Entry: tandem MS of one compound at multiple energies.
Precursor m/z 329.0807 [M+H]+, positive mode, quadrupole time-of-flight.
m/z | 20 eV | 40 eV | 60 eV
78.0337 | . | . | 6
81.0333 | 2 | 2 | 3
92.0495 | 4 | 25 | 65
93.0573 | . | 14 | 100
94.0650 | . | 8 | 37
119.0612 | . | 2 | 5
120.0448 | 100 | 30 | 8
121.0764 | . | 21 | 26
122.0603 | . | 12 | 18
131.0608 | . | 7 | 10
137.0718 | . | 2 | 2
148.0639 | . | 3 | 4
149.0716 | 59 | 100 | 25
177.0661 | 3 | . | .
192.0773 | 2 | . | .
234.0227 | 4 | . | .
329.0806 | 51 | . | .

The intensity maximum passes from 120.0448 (C7H6NO+) at low energy to 93.0573 (C6H7N+) at high energy.
- List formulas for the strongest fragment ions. 149.0716 C8H9N2O+; 131.0608 C8H7N2+; 122.0603 C7H8NO+; 121.0764 C7H9N2+; 120.0448 C7H6NO+; 94.0650 C6H8N+; 93.0573 C6H7N+; 92.0495 C6H6N+
- Write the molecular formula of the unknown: C16H13ClN4O2
- Proposed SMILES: Cc1ccc(C(=O)NCc2nc(-c3cccc(Cl)c3)no2)cn1
